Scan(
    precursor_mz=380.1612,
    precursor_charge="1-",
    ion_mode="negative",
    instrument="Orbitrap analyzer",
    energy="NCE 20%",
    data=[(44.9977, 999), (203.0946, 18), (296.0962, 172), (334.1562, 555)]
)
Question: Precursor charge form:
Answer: [M+HCOO]-
Question: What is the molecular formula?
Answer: C20H21N3O2
Question: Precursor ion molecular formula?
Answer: C21H22N3O4-
Question: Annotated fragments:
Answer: 334.1562 C20H20N3O2-
Question: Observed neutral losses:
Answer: CH2O2 (formic acid from the adduct) to 334.1562
Question: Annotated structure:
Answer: O=C(Nc1cccc(OCc2cn3ccccc3n2)c1)C1CCCC1
